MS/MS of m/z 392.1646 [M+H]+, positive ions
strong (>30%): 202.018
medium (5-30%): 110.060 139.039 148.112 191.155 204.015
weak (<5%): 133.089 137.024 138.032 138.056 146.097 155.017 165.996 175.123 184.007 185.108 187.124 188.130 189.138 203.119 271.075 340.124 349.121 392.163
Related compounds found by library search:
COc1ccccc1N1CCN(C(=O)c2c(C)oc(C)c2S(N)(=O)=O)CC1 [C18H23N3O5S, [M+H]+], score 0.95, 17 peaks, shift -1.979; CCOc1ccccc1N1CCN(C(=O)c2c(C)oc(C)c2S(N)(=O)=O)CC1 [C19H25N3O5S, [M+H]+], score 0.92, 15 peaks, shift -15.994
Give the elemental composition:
C19H25N3O4S
Which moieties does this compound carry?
amide; aniline nitrogen; sulfonamide; benzene ring; piperazine; furan
Canonical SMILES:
Cc1cccc(N2CCN(C(=O)c3c(C)oc(C)c3S(N)(=O)=O)CC2)c1C
Instrument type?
Bruker timsTOF Pro 2
CE:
40 eV
Collision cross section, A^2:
187.8
